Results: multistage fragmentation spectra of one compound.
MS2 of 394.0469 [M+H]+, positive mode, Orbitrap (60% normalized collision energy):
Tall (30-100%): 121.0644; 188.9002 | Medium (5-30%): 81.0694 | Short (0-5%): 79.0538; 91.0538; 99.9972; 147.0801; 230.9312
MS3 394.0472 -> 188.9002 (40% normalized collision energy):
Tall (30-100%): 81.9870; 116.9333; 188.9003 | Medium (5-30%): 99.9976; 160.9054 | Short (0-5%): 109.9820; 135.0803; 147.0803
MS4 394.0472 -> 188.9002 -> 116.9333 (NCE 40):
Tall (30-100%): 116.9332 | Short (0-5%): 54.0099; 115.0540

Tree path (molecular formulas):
C18H21BrNO2S+ -(C13H19NO)-> C5H2BrOS+
Question: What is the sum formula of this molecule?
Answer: C18H20BrNO2S
Question: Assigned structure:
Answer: c1sc(C(=O)N2CCCCC(c3ccc(OC)cc3)C2)cc1Br
